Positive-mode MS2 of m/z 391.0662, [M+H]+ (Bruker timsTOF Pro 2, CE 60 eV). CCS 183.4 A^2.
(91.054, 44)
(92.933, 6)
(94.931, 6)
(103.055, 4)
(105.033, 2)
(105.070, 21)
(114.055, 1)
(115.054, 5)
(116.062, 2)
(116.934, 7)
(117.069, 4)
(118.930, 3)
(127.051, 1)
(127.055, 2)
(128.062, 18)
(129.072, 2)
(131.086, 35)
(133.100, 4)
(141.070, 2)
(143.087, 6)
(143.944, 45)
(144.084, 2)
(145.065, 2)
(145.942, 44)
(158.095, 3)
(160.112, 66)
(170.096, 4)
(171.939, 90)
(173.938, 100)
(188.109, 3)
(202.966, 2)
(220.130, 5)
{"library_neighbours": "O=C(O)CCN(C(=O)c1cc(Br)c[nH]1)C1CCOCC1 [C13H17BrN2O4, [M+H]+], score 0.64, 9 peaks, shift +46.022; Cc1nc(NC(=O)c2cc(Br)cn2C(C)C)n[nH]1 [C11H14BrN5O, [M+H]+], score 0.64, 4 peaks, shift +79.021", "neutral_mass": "390.0579", "formula": "C18H19BrN2O3", "fragments": "171.939 C5H3BrNO+; 160.112 C11H14N+; 143.944 C4H3BrN+; 131.086 C10H11+; 91.054 C7H7+", "groups": "ester, amide, methoxy, benzene ring, piperidine, aryl bromide", "smiles": "COC(=O)C1(c2ccccc2)CCN(C(=O)c2cc(Br)c[nH]2)CC1", "name": "methyl 1-(4-bromo-1H-pyrrole-2-carbonyl)-4-phenylpiperidine-4-carboxylate"}
